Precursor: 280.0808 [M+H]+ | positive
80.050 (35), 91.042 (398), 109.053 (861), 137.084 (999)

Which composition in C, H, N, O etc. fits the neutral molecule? C14H14FNO2S. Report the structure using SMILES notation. CCOc1cccc(CS(=O)c2cccc(F)c2)n1. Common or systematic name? 2-ethoxy-6-[(3-fluorobenzenesulfinyl)methyl]pyridine. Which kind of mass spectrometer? Bruker timsTOF Pro 2. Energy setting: stepped 20/40/60 eV. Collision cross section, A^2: 155.2.
